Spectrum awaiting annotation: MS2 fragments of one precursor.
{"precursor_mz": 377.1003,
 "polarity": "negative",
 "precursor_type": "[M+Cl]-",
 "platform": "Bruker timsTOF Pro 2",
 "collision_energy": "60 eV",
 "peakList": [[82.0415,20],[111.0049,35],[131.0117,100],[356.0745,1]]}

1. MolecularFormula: C15H17F3N4O2
2. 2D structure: C(=O)(Nc1ccnn1C(C)C)NC(CO)c1cc(F)c(F)c(F)c1
3. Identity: 1-[2-hydroxy-1-(3,4,5-trifluorophenyl)ethyl]-3-[1-(propan-2-yl)-1H-pyrazol-5-yl]urea
